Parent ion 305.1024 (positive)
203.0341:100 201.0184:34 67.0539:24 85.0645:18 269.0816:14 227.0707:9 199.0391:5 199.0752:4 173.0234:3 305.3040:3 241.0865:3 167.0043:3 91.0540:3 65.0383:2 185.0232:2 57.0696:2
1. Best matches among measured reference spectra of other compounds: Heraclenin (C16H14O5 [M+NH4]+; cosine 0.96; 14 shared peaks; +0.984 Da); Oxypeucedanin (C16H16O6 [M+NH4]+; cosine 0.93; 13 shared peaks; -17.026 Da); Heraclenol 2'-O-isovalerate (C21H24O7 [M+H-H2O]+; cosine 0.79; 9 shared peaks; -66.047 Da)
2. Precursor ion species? [M+H]+
3. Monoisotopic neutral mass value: 304.0947
4. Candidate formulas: C12H12F4N4O (+1.3 ppm), C16H16O6 (+1.4 ppm), C10H22Cl2N2O4 (-1.8 ppm), C17H12N4O2 (-3.0 ppm), C8H14FN8O2P (-3.3 ppm); 28 CHNOPSFCl formulas within 5 ppm
5. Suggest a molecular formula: C16H16O6
6. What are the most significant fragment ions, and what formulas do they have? 203.0341 C11H7O4+; 201.0184 C11H5O4+; 67.0539 C5H7+
7. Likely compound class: Furanocoumarins
8. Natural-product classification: Shikimates and Phenylpropanoids; Coumarins
9. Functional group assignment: alcohol; benzene ring; furan
10. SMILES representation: CC(C)(O)C(O)COc1c2occc2cc2ccc(=O)oc12
11. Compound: Heraclenol
12. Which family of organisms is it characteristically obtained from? Rutaceae
13. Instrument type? Orbitrap ID-X
14. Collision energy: NCE 30%
